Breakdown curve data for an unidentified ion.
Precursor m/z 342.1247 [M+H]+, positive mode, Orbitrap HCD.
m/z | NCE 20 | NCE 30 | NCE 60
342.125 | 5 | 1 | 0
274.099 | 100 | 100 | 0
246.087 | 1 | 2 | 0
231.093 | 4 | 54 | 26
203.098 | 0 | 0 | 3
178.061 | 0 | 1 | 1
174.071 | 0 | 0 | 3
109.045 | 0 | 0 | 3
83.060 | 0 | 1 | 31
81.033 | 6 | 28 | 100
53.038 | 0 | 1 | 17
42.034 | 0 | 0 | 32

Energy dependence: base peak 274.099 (C14H13FN3O2+) at low CE -> 81.033 (C5H5O+) at high CE.
Which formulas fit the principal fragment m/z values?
274.099 C14H13FN3O2+, 231.093 C13H12FN2O+, 83.060 C4H7N2+, 81.033 C5H5O+, 53.038 C4H5+, 42.034 C2H4N+
Neutral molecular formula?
C18H16FN3O3
Structure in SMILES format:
CN1C(=O)NC(c2ccc(F)cc2)C2=C1CN(Cc1ccco1)C2=O
